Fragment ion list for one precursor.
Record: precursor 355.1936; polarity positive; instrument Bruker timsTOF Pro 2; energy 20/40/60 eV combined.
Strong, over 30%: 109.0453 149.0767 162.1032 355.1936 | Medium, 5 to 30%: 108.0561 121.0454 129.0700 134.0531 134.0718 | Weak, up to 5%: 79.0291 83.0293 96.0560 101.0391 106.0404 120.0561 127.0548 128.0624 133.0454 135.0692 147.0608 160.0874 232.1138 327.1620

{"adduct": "[M+H]+", "formula": "C20H23FN4O", "smiles": "O=C(NC1CCCN(c2ncccn2)C1)C1(c2cccc(F)c2)CCC1", "name": "1-(3-fluorophenyl)-N-[1-(pyrimidin-2-yl)piperidin-3-yl]cyclobutane-1-carboxamide"}
